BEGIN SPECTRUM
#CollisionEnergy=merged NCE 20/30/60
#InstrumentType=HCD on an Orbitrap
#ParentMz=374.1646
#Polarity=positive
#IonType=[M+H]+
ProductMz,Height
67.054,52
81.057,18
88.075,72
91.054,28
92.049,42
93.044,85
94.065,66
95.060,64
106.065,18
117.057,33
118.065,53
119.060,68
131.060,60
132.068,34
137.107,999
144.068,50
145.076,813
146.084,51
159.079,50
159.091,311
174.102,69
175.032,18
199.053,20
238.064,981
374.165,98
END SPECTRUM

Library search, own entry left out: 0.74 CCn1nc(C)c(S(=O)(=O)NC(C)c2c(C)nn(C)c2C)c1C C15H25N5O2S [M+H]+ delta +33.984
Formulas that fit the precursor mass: C18H23N5O2S (+0.2 ppm), C14H28FNO7S (+0.7 ppm), C14H26ClF2N3O4 (-1.8 ppm), C20H24ClN3O2 (+4.3 ppm), C17H28ClN3O2S (-4.7 ppm); 35 CHNOPSFCl formulas within 5 ppm
Which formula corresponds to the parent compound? C18H23N5O2S
Fragmentation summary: 238.064 C10H12N3O2S+; 145.076 C9H9N2+; 137.107 C8H13N2+
Resolved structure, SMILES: Cn1nc2c(c1S(=O)(=O)NCCc1nn(C)c3ccccc13)CCCC2
